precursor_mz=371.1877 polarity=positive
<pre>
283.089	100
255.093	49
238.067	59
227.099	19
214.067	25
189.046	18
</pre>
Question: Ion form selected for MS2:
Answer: [M+H]+
Question: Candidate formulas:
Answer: C20H23FN4O2 (-0.2 ppm), C15H23F5N4O (+3.3 ppm), C16H32Cl2N2O3 (+3.9 ppm), C13H20F2N10O (+3.9 ppm), C23H30S2 (+4.1 ppm); 32 CHNOPSFCl formulas within 5 ppm
Question: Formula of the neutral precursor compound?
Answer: C20H23FN4O2
Question: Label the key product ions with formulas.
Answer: 283.089 C16H12FN2O2+, 255.093 C15H12FN2O+, 238.067 C15H9FNO+, 227.099 C14H12FN2+
Question: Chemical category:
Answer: Indoles and derivatives / Indolines
Question: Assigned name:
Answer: N-Desethyl Sunitinib
Question: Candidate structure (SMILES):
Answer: CCNCCNC(=O)c1c(C)[nH]c(C=C2C(=O)Nc3ccc(F)cc32)c1C
Question: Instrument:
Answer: Orbitrap ID-X
Question: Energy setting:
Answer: NCE 60
